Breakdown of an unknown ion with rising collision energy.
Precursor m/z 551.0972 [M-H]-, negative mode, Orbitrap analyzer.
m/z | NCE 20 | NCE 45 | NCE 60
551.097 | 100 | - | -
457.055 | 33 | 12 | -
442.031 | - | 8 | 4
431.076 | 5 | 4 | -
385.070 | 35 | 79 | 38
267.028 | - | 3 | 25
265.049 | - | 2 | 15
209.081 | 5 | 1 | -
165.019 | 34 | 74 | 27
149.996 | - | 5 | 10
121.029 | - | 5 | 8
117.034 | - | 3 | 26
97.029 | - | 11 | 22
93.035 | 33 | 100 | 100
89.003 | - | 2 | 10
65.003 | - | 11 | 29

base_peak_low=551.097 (C31H19O10-); base_peak_high=93.035 (C6H5O-)
- Assigned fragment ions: 457.055 C25H13O9-, 267.028 C15H7O5-, 265.049 C16H9O4-, 93.035 C6H5O-
- Identify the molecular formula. C31H20O10
- Which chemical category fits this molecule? Biflavonoids and polyflavonoids
- Candidate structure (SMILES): COc1cc(O)c2c(=O)c(-c3c(O)cc(O)c4c(=O)cc(-c5ccc(O)cc5)oc34)c(-c3ccc(O)cc3)oc2c1
